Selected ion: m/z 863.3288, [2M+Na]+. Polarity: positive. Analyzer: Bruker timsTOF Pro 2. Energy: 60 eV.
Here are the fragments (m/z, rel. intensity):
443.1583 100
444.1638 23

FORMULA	C24H24N2O5
FRAGMENTS	443.1583 C24H24N2NaO5+
